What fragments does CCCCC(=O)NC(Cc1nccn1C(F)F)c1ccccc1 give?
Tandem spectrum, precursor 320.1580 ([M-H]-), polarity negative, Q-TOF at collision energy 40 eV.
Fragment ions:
  (81.047,50)
  (91.030,4) C5H3N2-
  (100.077,12) C5H10NO-
  (131.042,7) C5H5F2N2-
  (186.104,100) C11H12N3-
